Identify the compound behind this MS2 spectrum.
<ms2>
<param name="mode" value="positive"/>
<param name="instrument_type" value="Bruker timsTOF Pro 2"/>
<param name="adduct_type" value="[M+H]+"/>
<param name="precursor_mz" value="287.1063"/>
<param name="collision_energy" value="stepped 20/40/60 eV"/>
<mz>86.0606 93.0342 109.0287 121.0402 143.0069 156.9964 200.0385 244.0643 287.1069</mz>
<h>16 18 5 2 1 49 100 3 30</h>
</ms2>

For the [M+H]+ case the neutral comes to 287.1063 - 1.0073 = 286.0990 Da.
With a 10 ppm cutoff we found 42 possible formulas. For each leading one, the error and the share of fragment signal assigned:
C10H12F2N6O2 +0.2 ppm, 100%
C12H18N2O4S +1.0 ppm, 99%
C11H16FN4O2P -1.6 ppm, 100%
Both C12H18N2O4S and C10H12F2N6O2 account for the product ions equally. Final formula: C12H18N2O4S (+1.0 ppm, RDBE 5).
Main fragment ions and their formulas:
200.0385 C8H10NO3S+, loss of morpholine (C4H9NO)
156.9964 C6H5O3S+, loss of C6H14N2O
93.0342 C6H5O+, loss of C6H14N2O3S
86.0606 C4H8NO+, loss of C8H11NO3S
Cleavage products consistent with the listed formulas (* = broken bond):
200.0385 *S(=O)(=O)c1ccc(OCCN)cc1
156.9964 *Oc1ccc(S(*)(=O)=O)cc1
93.0342 *Oc1ccc(*)cc1
86.0606 *N1CCOCC1
The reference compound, NCCOc1ccc(S(=O)(=O)N2CCOCC2)cc1, has the formula C12H18N2O4S.
